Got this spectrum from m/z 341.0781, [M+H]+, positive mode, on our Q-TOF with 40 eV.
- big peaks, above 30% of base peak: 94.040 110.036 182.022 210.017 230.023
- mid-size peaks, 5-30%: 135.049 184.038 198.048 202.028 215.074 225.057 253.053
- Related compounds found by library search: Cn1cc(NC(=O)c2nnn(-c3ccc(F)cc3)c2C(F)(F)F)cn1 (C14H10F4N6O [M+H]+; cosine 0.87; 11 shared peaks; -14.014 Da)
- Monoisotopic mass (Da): 340.0696
- Candidate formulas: C15H9FN6O3 (-3.5 ppm), C13H8F4N6O (+3.7 ppm), C10H17FN4O4S2 (+9.7 ppm); 112 CHNOPSFCl formulas within 10 ppm
- Provide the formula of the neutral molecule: C13H8F4N6O
- The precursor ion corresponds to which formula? C13H9F4N6O+
- What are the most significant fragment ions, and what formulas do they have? 110.036 C4H4N3O+, 94.040 C4H4N3+
- Compound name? 1-(3-fluorophenyl)-N-(1H-pyrazol-4-yl)-5-(trifluoromethyl)-1H-1,2,3-triazole-4-carboxamide
- 2D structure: O=C(Nc1cn[nH]c1)c1nnn(-c2cccc(F)c2)c1C(F)(F)F
